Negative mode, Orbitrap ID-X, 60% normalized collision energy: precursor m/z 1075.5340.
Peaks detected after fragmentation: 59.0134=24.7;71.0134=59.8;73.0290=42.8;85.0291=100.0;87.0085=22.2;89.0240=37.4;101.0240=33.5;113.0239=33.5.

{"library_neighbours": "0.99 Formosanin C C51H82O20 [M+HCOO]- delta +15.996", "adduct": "[M+HCOO]-", "neutral_mass": "1030.5349", "formula": "C51H82O21", "precursor_ion": "C52H83O23-", "fragments": "85.0291 C4H5O2-; 73.0290 C3H5O2-; 71.0134 C3H3O2-", "diagnostic_ions": "113.0239 = hexuronic-acid or hexose ring fragment, 59.0134 = acetate or sugar cross-ring ion", "class": "Lipids and lipid-like molecules > Steroids and steroid derivatives > Steroidal glycosides", "np_class": "Terpenoids / Steroids / Spirostane steroids", "smiles": "CC1CCC2(OC1)OC1CC3C4CC=C5CC(OC6OC(CO)C(OC7OC(C)C(OC8OC(C)C(O)C(O)C8O)C(O)C7O)C(O)C6OC6OC(C)C(O)C(O)C6O)CCC5(C)C4CCC3(C)C1(O)C2C", "name": "Chonglou Saponin VII", "reported_from": "Paris polyphylla, Trachycarpus wagnerianus, among others"}
